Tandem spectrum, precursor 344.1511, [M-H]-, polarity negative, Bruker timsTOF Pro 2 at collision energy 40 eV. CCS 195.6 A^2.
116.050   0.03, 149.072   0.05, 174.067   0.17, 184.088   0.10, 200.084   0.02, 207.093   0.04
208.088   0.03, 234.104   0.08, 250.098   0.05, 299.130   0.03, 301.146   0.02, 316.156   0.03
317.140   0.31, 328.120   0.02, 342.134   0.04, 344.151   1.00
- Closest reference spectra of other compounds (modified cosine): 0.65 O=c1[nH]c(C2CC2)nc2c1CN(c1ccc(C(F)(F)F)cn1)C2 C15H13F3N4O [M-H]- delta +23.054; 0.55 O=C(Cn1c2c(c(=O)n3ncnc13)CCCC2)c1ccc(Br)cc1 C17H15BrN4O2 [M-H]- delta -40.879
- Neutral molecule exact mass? 345.1590
- Candidate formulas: C14H26F3NO3S (-0.5 ppm), C16H24FNO6 (-1.1 ppm), C20H19N5O (-1.7 ppm), C14H21F2N5O3 (-8.3 ppm), C17H22F3NO3 (+9.3 ppm); 50 CHNOPSFCl formulas within 10 ppm
- Neutral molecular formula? C20H19N5O
- Which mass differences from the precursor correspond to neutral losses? CHN (hydrogen cyanide) to 317.140
- Structural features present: benzene ring; pyrimidine
- Give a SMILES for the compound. Oc1nc(C2CC2)nc2c1CN(c1ccnc(Cc3ccccc3)n1)C2
